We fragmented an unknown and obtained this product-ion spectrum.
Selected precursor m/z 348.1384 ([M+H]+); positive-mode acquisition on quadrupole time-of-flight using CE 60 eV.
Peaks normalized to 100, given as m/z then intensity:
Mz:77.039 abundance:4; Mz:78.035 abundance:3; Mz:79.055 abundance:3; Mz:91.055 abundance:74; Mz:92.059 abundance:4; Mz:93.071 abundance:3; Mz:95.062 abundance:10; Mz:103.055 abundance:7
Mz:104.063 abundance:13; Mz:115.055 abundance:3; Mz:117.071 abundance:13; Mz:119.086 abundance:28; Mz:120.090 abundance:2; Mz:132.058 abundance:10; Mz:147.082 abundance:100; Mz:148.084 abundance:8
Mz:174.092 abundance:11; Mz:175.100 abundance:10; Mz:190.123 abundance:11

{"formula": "C17H21N3O3S", "smiles": "CC(C)c1ccc(C(=O)NCCS(=O)(=O)Nc2ccccn2)cc1"}
